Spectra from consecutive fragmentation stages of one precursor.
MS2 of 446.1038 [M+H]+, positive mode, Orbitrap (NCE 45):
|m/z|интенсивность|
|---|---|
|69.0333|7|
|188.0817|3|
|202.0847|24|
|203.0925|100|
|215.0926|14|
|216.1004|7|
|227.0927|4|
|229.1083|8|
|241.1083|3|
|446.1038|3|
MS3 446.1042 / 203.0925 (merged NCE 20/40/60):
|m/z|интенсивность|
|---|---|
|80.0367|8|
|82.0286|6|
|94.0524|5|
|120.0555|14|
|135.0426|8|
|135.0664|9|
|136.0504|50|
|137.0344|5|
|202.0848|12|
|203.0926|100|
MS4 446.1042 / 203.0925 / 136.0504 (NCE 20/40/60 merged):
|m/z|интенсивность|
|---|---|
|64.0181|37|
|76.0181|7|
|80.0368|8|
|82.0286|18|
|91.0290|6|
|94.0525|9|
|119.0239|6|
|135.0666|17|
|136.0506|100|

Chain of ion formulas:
C20H21ClN5O3S+, minus C10H10ClNO2S gives C10H11N4O+
{"formula": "C20H20ClN5O3S", "smiles": "O=S(=O)(c1cccc(Cl)c1)N1CCN(c2ccc(-c3noc(C4CC4)n3)cn2)CC1"}
